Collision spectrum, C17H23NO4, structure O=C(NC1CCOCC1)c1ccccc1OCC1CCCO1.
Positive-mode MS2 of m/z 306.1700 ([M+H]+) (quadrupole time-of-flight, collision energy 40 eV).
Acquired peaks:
83.0503 100 C5H7O+
107.0504 16 C7H7O+
121.0295 45 C7H5O2+
123.0449 60 C7H7O2+
131.0866 17 C10H11+
135.0446 27 C8H7O2+
159.0451 30 C10H7O2+
187.0761 20 C12H11O2+
CCS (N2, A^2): 174.8
